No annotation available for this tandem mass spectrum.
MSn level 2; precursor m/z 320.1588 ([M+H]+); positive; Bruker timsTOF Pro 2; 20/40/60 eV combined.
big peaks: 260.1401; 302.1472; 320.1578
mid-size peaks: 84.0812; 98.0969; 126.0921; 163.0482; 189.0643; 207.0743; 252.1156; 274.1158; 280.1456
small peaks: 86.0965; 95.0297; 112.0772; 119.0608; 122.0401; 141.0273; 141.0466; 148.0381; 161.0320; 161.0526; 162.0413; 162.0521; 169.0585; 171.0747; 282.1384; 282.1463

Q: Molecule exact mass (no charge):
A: 319.1508
Q: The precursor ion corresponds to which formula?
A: C14H21F3N3O2+
Q: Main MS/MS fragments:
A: 302.1472 C14H19F3N3O+; 280.1456 C14H19FN3O2+; 274.1158 C12H15F3N3O+; 260.1401 C14H18N3O2+; 163.0482 C6H6F3N2+; 126.0921 C7H12NO+; 98.0969 C6H12N+; 84.0812 C5H10N+
Q: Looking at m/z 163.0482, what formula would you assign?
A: C6H6F3N2+
Q: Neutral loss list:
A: H2O (water) to 302.1472
Q: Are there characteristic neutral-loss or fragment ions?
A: 84.0812 = tetrahydropyridinium (piperidine type)
Q: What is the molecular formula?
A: C14H20F3N3O2
Q: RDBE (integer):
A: 5
Q: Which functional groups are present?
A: amide; alcohol; piperidine; pyrazole; trifluoromethyl
Q: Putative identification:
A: 2-[4-(3-hydroxypropyl)-3-(trifluoromethyl)-1H-pyrazol-1-yl]-1-(piperidin-1-yl)ethan-1-one
Q: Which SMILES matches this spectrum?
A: O=C(Cn1cc(CCCO)c(C(F)(F)F)n1)N1CCCCC1
